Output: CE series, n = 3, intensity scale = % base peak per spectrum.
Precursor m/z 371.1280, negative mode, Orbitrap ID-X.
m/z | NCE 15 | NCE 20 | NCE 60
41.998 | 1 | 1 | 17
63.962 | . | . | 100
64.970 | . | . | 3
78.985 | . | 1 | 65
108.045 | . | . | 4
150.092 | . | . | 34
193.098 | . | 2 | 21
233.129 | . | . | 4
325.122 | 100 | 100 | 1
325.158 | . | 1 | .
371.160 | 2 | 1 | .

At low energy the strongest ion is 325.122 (C15H21N2O4S-), but at high energy 63.962 (O2S-) outgrows it.
Q: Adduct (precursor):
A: [M+HCOO]-
Q: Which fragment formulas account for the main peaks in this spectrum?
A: 325.122 C15H21N2O4S-; 193.098 C10H13N2O2-; 150.092 C9H12NO-; 78.985 CH3O2S-; 63.962 O2S-; 41.998 CNO-
Q: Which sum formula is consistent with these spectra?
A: C15H22N2O4S
Q: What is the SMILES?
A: C1C(C)(NC(=O)c2cc(CC(C)C)[nH]c(=O)c2)CCS1(=O)=O
